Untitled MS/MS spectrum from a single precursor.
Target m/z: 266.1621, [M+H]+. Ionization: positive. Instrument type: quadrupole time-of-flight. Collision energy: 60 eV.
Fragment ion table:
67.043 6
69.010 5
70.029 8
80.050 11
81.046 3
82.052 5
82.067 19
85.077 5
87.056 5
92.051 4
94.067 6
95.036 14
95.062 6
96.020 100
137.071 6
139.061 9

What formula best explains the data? C12H19N5O2. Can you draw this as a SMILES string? CC(C)CN1CCN(C(=O)c2c[nH]nn2)C(C)C1=O.
